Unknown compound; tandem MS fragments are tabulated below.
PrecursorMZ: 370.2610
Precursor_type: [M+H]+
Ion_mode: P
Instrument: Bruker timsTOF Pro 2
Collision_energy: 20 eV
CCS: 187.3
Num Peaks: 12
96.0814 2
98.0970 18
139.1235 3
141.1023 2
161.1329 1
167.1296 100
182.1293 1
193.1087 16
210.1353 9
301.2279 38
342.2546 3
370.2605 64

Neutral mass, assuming [M+H]+: 370.2610 - 1.0073 = 369.2537 Da.
My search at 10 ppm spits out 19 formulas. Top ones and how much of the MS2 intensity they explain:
C18H32FN5O2 -0.8 ppm, 98%
C21H31N5O +2.3 ppm, 99%
C18H35N5OS -6.8 ppm, 78%
Best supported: C21H31N5O, mass error +2.3 ppm, RDBE 9.
Sub-formulas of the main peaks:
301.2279 C19H29N2O+, loss of C2H3N3
210.1353 C9H16N5O+, loss of C12H16
193.1087 C9H13N4O+, loss of C12H19N
167.1296 C8H15N4+, loss of C13H17NO
139.1235 C8H15N2+, loss of C13H17N3O
98.0970 C6H12N+, loss of C15H20N4O
Observed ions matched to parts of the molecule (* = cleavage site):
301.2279 *CC1CCCN(C(=O)NCC(C)(C)c2ccc(CC)cc2)C1
210.1353 *NC(=O)N1CCCC(Cn2ccnn2)C1
193.1087 *C(=O)N1CCCC(Cn2ccnn2)C1
167.1296 *N1CCCC(Cn2ccnn2)C1
Identified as CCc1ccc(C(C)(C)CNC(=O)N2CCCC(Cn3ccnn3)C2)cc1 (molecular formula C21H31N5O).
